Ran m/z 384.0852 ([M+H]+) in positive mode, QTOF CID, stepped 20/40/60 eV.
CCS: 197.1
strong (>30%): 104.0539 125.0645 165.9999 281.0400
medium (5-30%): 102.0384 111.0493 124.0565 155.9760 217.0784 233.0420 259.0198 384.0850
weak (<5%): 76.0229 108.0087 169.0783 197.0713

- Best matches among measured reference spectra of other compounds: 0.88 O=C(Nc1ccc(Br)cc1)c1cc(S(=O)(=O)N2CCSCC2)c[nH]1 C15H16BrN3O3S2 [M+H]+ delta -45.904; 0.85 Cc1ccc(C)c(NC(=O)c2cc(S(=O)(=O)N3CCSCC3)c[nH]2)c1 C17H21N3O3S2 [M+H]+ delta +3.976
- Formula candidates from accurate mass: C17H14N5O4P (-1.1 ppm), C16H18FN3O3S2 (+1.5 ppm), C13H19ClF5NO2S (+8.9 ppm), C11H23ClFNO8S (-9.8 ppm), C13H11F6N5O2 (-9.8 ppm); 161 CHNOPSFCl formulas within 10 ppm
- Identify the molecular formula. C16H18FN3O3S2
- PRECURSOR_FORMULA: C16H19FN3O3S2+
- Label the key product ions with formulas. 281.0400 C12H10FN2O3S+, 165.9999 C4H8NO2S2+, 104.0539 C4H10NS+
- Any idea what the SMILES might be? c1cc(F)cc(NC(=O)c2cc(S(=O)(=O)N3CCSCC3)c[nH]2)c1C
